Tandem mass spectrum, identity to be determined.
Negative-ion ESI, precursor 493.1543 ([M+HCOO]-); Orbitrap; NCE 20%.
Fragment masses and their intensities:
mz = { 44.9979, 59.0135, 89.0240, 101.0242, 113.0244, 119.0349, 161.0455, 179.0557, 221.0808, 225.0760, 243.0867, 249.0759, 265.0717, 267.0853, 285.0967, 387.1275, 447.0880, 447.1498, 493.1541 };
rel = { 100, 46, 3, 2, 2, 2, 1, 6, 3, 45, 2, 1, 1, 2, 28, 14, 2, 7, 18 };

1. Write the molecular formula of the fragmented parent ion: C20H29O14-
2. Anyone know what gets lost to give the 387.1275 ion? C3H6O4
3. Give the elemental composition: C19H28O12
4. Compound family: Terpene glycosides
5. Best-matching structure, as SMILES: COC(=O)C1=COC(OC2OC(CO)C(O)C(O)C2O)C2C1C(O)CC2(C)OC(C)=O
